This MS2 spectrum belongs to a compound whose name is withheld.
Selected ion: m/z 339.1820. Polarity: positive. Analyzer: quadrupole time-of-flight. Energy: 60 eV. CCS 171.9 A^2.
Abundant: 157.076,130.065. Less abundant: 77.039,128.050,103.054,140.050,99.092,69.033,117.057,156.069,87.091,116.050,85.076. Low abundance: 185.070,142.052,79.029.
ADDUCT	[M+H]+
PRECURSOR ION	C19H23N4O2+
FRAGMENTS	157.076 C10H9N2+, 156.069 C10H8N2+, 140.050 C10H6N+, 128.050 C9H6N+, 99.092 C5H11N2+, 87.091 C4H11N2+, 77.039 C6H5+, 69.033 C4H5O+
DIAGNOSTIC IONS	77.039 = phenyl
FORMULA	C19H22N4O2
SMILES	O=C(Cn1ccc(-c2ccccc2)n1)N1CCN(C(=O)C2CC2)CC1
